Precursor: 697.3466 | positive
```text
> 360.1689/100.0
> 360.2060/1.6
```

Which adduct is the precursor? [2M+Na]+. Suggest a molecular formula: C20H23N3O2. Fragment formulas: 360.1689 C20H23N3NaO2+. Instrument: Bruker timsTOF Pro 2. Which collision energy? stepped 20/40/60 eV. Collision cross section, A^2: 273.2.
